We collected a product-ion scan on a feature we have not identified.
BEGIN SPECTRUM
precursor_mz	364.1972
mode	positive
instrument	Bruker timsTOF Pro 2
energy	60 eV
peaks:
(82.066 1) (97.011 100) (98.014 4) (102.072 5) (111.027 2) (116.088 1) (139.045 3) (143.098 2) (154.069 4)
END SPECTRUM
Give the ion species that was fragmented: [M+H]+
Assigned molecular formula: C18H26FN5S
Structure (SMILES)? CN(Cc1nnc(C2CC2)n1C)CC1CC(F)CN1Cc1cccs1
